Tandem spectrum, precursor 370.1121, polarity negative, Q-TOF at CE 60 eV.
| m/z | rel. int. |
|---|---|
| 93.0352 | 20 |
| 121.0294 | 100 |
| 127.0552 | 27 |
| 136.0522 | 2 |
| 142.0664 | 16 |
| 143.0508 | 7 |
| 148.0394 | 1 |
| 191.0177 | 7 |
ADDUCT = [M-H]-
FORMULA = C20H21NO4S
GROUPS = methoxy, sulfonamide, benzene ring
SMILES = COc1ccc(CCNS(=O)(=O)c2ccc3ccccc3c2)cc1OC
NAME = N-[2-(3,4-dimethoxyphenyl)ethyl]naphthalene-2-sulfonamide
